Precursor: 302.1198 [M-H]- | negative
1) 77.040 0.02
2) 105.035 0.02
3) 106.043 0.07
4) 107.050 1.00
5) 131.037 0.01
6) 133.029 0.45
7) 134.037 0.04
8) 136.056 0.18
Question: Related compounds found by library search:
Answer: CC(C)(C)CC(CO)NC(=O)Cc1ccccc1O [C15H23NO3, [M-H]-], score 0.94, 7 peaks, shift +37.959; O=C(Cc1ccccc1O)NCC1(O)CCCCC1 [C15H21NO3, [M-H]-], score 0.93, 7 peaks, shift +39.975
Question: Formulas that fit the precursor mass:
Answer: C17H18FNO3 (0.0 ppm), C12H21F4NOS (-3.0 ppm), C8H23FN5O2PS (-7.7 ppm), C10H23FNO6P (+7.8 ppm), C15H15F2N5 (-8.2 ppm); 36 CHNOPSFCl formulas within 10 ppm
Question: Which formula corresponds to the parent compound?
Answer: C17H18FNO3
Question: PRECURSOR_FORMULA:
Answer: C17H17FNO3-
Question: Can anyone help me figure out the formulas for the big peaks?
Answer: 136.056 C8H7FN-, 134.037 C8H6O2-, 133.029 C8H5O2-, 107.050 C7H7O-, 106.043 C7H6O-
Question: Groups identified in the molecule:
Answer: amide, phenol, methoxy, benzene ring, aryl fluoride
Question: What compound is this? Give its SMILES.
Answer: COC(CNC(=O)Cc1ccccc1O)c1ccc(F)cc1
Question: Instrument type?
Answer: Bruker timsTOF Pro 2
Question: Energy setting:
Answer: 40 eV
Question: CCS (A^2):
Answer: 168.2
